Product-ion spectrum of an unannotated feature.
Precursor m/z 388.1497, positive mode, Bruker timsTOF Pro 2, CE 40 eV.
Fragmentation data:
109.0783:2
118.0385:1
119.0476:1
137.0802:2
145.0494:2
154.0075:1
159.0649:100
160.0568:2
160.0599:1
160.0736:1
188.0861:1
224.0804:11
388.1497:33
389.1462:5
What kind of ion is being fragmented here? [M+Na]+
Write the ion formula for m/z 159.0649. C6H8N4Na+
Which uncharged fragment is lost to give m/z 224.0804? C7H8N4O
Empirical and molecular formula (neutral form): C18H19N7O2
Unsaturation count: 13
Structure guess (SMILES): CN1Cc2nncn2CC1c1nc(-c2cccc(N3CCCC3=O)c2)no1
